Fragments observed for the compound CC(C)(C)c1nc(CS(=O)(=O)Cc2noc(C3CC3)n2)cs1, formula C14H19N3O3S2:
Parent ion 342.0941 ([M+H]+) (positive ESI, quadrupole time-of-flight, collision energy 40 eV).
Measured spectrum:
- 154.069 ... 100
- 98.006 ... 66
- 112.022 ... 7
- 70.995 ... 4
- 140.053 ... 3
